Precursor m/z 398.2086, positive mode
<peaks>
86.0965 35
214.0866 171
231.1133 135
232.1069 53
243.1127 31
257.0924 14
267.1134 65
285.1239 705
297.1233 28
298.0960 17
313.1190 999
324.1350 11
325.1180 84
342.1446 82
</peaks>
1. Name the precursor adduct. [M+H]+
2. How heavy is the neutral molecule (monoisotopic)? 397.2002
3. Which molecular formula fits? C22H27N3O4
4. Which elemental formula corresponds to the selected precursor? C22H28N3O4+
5. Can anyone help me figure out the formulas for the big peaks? 325.1180 C18H17N2O4+; 313.1190 C17H17N2O4+; 285.1239 C16H17N2O3+; 231.1133 C13H15N2O2+; 214.0866 C13H12NO2+
6. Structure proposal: COc1cc(OC)cc(-c2cccc(NC(=O)C3CC(=O)N(C(C)(C)C)C3)n2)c1
7. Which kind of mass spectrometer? Bruker timsTOF Pro 2
8. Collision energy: 40 eV
9. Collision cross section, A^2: 203.9
